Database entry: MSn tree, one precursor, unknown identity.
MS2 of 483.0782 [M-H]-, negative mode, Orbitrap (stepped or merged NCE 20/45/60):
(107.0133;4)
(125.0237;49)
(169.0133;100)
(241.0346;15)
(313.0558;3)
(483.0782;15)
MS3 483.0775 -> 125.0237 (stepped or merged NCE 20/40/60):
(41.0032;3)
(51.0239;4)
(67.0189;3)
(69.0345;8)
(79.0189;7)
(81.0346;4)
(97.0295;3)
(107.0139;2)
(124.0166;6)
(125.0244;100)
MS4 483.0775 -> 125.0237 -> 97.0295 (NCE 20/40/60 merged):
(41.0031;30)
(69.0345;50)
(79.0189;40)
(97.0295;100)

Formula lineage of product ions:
C20H19O14- -(C14H14O11)-> C6H5O3- -(CO)-> C5H5O2-
{"formula": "C20H20O14", "class": "Benzenoids > Benzene and substituted derivatives", "np_class": "Shikimates and Phenylpropanoids; Phenolic acids (C6-C1)", "name": "Hamamelitannin", "smiles": "O=C(OCC1OC(O)C(O)(COC(=O)c2cc(O)c(O)c(O)c2)C1O)c1cc(O)c(O)c(O)c1", "main_genus": "Hamamelis"}
